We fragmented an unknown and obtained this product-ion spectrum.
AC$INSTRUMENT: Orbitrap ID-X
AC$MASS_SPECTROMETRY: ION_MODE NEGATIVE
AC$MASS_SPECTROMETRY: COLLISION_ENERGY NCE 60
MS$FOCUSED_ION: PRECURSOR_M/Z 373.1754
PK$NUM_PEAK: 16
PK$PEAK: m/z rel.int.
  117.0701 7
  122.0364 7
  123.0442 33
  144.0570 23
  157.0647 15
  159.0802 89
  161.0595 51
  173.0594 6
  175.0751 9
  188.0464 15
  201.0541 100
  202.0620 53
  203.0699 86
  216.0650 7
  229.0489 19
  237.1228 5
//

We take [M-H]-, so the intact neutral weighs 373.1754 + 1.0073 = 374.1827 Da.
Candidates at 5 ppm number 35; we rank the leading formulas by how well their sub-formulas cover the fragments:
C18H28F2N2O2S -3.4 ppm, 100%
C20H26N2O5 -4.0 ppm, 100%
C16H22N8O3 +3.2 ppm, 96%
Fragment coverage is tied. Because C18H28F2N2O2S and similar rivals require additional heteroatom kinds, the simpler C20H26N2O5 is chosen (-4.0 ppm; RDBE 9).
Diagnostic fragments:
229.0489 C13H9O4-, loss of C7H16N2O
203.0699 C12H11O3-, loss of C8H14N2O2
202.0620 C12H10O3-, loss of C8H15N2O2
201.0541 C12H9O3-, loss of C8H16N2O2
161.0595 C10H9O2-, loss of C10H16N2O3
159.0802 C11H11O-, loss of C9H14N2O4
144.0570 C10H8O-, loss of C10H17N2O4
Substructure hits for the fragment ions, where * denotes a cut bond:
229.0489 *C(=O)Cc1c(C)c2ccc(O)c(C)c2oc1=O
203.0699 *Cc1c(C)c2ccc(O)c(C)c2oc1=O
202.0620 *Cc1c(C)c2ccc(O)c(C)c2oc1=O
201.0541 *Cc1c(C)c2ccc(O)c(C)c2oc1=O
Record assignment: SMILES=Cc1c(CC(=O)NCCCN2CCOCC2)c(=O)oc2c(C)c(O)ccc12; formula=C20H26N2O5
